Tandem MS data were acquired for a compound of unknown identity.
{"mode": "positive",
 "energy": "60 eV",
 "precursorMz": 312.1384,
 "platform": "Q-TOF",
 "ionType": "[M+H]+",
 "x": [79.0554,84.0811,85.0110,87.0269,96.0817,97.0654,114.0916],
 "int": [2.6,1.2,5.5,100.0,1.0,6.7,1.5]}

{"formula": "C14H21N3O3S", "smiles": "Cc1noc(C(NC(=O)C2CCCS2)C2CCOCC2)n1"}
